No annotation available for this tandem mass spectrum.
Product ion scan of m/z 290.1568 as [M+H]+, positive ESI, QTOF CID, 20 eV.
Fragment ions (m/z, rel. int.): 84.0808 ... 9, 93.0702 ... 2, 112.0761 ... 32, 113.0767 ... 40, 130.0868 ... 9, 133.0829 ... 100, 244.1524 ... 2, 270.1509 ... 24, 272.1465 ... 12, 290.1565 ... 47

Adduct [M+H]+ -> M = 290.1568 - 1.0073 = 289.1495 Da
10 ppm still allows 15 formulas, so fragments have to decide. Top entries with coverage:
C7H21F2N7OS -0.4 ppm, 63%
C14H21F2NO3 +2.0 ppm, 99%
C12H23F4NS +2.7 ppm, 58%
C12H18F3N5 -6.6 ppm, 66%
C7H18F3N7O2 +7.3 ppm, 51%
Note: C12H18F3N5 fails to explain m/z 272.1465, but C14H21F2NO3 accounts for it as C14H20F2NO2+.
The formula C14H21F2NO3 best accounts for the observed fragments, at +2.0 ppm and RDBE 4.
Product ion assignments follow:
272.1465 C14H20F2NO2+, loss of water (H2O)
270.1509 C14H21FNO3+, loss of hydrogen fluoride (FH)
133.0829 C7H11F2+, loss of C7H11NO3
113.0767 C7H10F+, loss of C7H12FNO3
112.0761 C6H10NO+, loss of C8H12F2O2
The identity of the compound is CC1(C(=O)N2CCCC(C(=O)O)C2)CCC(F)(F)CC1, formula C14H21F2NO3.
